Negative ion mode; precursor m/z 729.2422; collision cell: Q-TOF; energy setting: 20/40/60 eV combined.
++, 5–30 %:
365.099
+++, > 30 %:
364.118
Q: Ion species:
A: [2M-H]-
Q: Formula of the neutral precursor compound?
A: C19H18F3NO3
Q: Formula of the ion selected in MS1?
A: C38H35F6N2O6-
